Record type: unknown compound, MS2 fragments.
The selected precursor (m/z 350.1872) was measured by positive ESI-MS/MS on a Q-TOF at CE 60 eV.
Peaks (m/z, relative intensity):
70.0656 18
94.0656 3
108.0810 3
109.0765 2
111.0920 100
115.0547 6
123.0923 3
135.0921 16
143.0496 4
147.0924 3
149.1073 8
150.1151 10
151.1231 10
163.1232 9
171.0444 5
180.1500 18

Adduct [M+H]+ -> M = 350.1872 - 1.0073 = 349.1799 Da
Formula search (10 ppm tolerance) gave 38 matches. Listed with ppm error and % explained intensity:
C18H24FN3O3 -0.7 ppm, 100%
C21H23N3O2 +2.6 ppm, 100%
C16H24ClN7 +5.0 ppm, 100%
On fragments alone C21H23N3O2 and C16H24ClN7 are a draw. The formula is C21H23N3O2 (+2.6 ppm, RDBE 12).
MS2 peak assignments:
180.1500 C10H18N3+, loss of C11H6O2
163.1232 C10H15N2+, loss of C11H9NO2
151.1231 C9H15N2+, loss of C12H9NO2
150.1151 C9H14N2+, loss of C12H10NO2
135.0921 C8H11N2+, loss of C13H13NO2
111.0920 C6H11N2+, loss of C15H13NO2
70.0656 C4H8N+, loss of C17H16N2O2; pyrrolinium (proline/pyrrolidine immonium)
The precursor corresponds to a C21H23N3O2 species with structure Cc1nn(C)c(C)c1C1CCCN1C(=O)c1ccc2ccccc2c1O.
